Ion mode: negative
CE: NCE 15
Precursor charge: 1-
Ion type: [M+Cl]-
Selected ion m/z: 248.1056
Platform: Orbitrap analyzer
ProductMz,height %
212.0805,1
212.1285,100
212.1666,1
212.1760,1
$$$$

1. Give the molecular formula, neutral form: C11H19NO3
2. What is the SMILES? CC(C)C(C)C(=O)NC1(C(=O)O)CCC1
